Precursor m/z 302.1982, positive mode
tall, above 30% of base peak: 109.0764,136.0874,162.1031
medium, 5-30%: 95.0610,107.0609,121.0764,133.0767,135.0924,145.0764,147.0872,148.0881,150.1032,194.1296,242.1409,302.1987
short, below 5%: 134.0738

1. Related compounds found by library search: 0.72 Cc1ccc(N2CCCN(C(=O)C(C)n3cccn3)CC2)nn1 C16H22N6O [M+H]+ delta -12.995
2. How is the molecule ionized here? [M+H]+
3. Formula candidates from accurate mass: C13H24FN5O2 (-1.6 ppm), C16H23N5O (+2.2 ppm), C15H28ClN3O (-3.9 ppm), C11H23F4N5 (+6.5 ppm); 10 CHNOPSFCl formulas within 10 ppm
4. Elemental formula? C16H23N5O
5. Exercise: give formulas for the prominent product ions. 162.1031 C9H12N3+, 136.0874 C7H10N3+, 109.0764 C6H9N2+, 107.0609 C6H7N2+, 95.0610 C5H7N2+
6. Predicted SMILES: COCC1CN(c2nc(C)cnc2C)CC1c1cnn(C)c1
7. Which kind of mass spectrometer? Bruker timsTOF Pro 2
8. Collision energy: 40 eV
9. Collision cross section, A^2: 180.0
